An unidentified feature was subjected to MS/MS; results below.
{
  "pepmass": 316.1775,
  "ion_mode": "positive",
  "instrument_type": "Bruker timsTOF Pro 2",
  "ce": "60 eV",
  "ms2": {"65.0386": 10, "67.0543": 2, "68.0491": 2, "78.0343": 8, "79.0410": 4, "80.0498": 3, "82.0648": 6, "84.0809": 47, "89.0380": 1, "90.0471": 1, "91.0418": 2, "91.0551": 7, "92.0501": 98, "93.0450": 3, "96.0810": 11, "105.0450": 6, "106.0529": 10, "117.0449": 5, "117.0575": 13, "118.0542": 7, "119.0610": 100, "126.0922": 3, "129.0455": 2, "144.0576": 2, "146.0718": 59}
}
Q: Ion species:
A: [M+H]+
Q: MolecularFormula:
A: C16H21N5O2
Q: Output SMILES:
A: n1(CC(=O)N2CCCC(NC(C)=O)C2)cc(-n2cccc2)cn1
